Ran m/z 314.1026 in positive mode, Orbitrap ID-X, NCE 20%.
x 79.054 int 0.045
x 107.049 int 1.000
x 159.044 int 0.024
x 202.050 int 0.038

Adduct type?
[M+H]+
Elemental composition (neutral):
C17H15NO5
Structural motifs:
amide, alcohol, benzene ring, furan
Which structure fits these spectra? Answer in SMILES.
O=C(NCCC(O)c1ccco1)c1cc(=O)c2ccccc2o1
